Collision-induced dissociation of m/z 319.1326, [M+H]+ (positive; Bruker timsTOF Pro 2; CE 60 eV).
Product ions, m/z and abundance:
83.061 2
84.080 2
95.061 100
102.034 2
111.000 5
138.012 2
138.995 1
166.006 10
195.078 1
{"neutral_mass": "318.1247", "fragments": "166.006 C8H5ClNO+; 111.000 C6H4Cl+; 95.061 C5H7N2+", "formula": "C16H19ClN4O", "groups": "amide; aniline nitrogen; benzene ring; pyrrolidine; imidazole; aryl chloride", "smiles": "Cn1ccnc1CNc1ccc(Cl)cc1C(=O)N1CCCC1"}
